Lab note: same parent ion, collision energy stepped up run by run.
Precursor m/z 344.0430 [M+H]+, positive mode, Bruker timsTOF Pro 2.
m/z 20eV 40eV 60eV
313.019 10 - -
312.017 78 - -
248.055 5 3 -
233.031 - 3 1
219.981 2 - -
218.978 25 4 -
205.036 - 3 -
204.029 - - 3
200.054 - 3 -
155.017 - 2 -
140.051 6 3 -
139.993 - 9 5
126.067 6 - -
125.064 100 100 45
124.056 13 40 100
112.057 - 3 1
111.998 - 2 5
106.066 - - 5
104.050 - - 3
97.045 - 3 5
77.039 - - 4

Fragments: 312.017 C13H11FNO3S2+, 218.978 C7H7O4S2+, 124.056 C7H7FN+
Formula: C14H14FNO4S2
Smiles: c1(C)csc(C(=O)OC)c1S(=O)(=O)Nc1ccc(C)cc1F
